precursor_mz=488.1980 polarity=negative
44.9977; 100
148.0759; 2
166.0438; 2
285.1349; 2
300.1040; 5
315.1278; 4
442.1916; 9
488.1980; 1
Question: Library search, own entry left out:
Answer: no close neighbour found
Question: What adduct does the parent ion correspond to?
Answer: [M+HCOO]-
Question: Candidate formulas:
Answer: C22H29N5O3S (+1.5 ppm), C20H31F2N5S2 (+2.0 ppm), C20H31F5NO2P (-3.3 ppm), C17H35FN3O5PS (-4.8 ppm); 68 CHNOPSFCl formulas within 5 ppm
Question: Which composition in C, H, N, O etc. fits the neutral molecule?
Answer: C22H29N5O3S
Question: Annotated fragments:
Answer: 442.1916 C22H28N5O3S-
Question: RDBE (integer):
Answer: 11
Question: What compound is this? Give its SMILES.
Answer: COc1cccc(N2CCN(c3cc(SCC(=O)NCC4CCCO4)ncn3)CC2)c1
Question: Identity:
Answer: 2-({6-[4-(3-METHOXYPHENYL)PIPERAZIN-1-YL]PYRIMIDIN-4-YL}SULFANYL)-N-[(OXOLAN-2-YL)METHYL]ACETAMIDE
Question: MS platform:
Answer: Orbitrap ID-X
Question: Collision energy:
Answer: stepped or merged NCE 15/20/60
